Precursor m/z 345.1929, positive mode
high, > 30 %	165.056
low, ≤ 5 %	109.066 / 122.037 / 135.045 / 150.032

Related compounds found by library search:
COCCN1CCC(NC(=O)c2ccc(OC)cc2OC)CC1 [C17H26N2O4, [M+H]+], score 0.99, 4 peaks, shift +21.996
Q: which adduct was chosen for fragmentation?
[M+H]+
Composition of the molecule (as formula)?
C18H24N4O3
Peak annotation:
165.056 C9H9O3+
Which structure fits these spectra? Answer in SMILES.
CCn1cnnc1C1CCN(C(=O)c2ccc(OC)cc2OC)CC1
Instrument:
Bruker timsTOF Pro 2
Energy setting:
40 eV
CCS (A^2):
181.5
